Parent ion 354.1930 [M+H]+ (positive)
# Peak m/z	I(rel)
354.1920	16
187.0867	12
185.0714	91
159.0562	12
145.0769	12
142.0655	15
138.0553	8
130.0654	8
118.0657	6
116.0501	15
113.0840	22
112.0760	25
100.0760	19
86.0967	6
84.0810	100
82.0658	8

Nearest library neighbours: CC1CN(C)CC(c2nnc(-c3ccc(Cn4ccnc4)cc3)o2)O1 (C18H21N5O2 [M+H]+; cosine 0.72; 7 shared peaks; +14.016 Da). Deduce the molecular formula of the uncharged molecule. C19H23N5O2. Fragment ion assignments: 185.0714 C11H9N2O+, 112.0760 C6H10NO+, 84.0810 C5H10N+. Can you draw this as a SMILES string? Cc1nccn1Cc1cccc(-c2noc(C3CN(C)CC(C)O3)n2)c1. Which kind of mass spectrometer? Bruker timsTOF Pro 2. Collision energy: 40 eV. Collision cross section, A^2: 199.3.
